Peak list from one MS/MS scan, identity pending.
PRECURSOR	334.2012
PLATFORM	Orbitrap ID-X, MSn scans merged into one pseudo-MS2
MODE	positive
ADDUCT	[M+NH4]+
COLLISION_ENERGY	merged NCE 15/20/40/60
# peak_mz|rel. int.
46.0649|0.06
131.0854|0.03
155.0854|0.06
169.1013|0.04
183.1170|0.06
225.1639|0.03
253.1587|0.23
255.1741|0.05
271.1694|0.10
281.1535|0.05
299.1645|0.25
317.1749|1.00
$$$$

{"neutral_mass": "316.1675", "precursor_ion": "C19H28NO4+", "fragments": "317.1749 C19H25O4+; 299.1645 C19H23O3+; 271.1694 C18H23O2+; 253.1587 C18H21O+; 183.1170 C14H15+", "neutral_losses": "H3N (ammonia from the adduct) to 317.1749", "formula": "C19H24O4", "rdbe": "8", "class": "Organic acids and derivatives > Carboxylic acids and derivatives > Dicarboxylic acids and derivatives", "groups": "lactone, alcohol", "smiles": "C=CC1(C)C=C2C(=O)OC(=O)C3=C(CCCC3(C)C)C2(O)CC1"}
